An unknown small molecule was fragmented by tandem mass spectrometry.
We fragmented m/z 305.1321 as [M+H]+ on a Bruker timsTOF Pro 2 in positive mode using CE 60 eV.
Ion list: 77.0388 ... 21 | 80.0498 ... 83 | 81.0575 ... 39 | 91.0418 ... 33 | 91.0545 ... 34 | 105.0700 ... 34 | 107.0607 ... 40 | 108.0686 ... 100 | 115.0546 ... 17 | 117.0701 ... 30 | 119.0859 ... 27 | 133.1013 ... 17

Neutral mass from [M+H]+: 305.1321 - 1.0073 = 304.1248 Da.
Accurate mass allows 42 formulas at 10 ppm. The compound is C16H20N2O2S (+0.9 ppm, 8 rings plus double bonds).
Reading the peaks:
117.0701 C9H9+, loss of C7H12N2O2S
108.0686 C6H8N2+, loss of C10H13O2S
107.0607 C6H7N2+, loss of C10H14O2S
91.0418 C6H5N+, loss of C10H16NO2S
80.0498 C5H6N+, loss of C11H15NO2S
The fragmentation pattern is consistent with Cc1cccnc1NS(=O)(=O)c1c(C)c(C)cc(C)c1C, formula C16H20N2O2S.
